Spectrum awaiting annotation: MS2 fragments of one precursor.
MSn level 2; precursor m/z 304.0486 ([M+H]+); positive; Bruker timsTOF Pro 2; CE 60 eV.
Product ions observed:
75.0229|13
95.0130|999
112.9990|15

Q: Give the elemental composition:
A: C14H10ClN3O3
Q: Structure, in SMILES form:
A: c1ccoc1C(=O)NCc1nc(-c2ccc(Cl)cc2)no1
